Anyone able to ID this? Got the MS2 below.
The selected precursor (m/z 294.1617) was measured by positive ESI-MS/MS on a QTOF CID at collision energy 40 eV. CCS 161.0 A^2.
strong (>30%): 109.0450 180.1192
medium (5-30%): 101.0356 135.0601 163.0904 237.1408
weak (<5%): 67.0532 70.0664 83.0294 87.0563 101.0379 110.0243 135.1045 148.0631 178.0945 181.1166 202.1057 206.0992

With [M+H]+ as the ion type, we get M = 294.1617 - 1.0073 = 293.1544.
Of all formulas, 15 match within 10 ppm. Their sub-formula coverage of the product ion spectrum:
C15H20FN3O2 +1.6 ppm, 98%
C8H17F2N9O +6.9 ppm, 94%
C10H23N5O3S +7.7 ppm, 79%
C13H19F4N3 +9.9 ppm, 82%
With C15H20FN3O2, the peak at m/z 101.0356 becomes C3H5N2O2+; with C8H17F2N9O it stays unassigned.
Formula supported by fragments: C15H20FN3O2, +1.6 ppm, RDBE 7.
Breaking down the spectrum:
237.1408 C13H18FN2O+, loss of C2H3NO
180.1192 C11H15FN+, loss of C4H6N2O2
135.0601 C9H8F+, loss of C6H13N3O2
109.0450 C7H6F+, loss of C8H15N3O2; fluorobenzyl
101.0356 C3H5N2O2+, loss of C12H16FN
Fragment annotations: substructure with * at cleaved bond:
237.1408 *NCC(=O)N1CCCC1Cc1cccc(F)c1
180.1192 *N1CCCC1Cc1cccc(F)c1
135.0601 *CC(*)Cc1cccc(F)c1
109.0450 *Cc1cccc(F)c1
Record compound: 1-(2-{2-[(3-fluorophenyl)methyl]pyrrolidin-1-yl}-2-oxoethyl)-3-methylurea [C15H20FN3O2] CNC(=O)NCC(=O)N1CCCC1Cc1cccc(F)c1
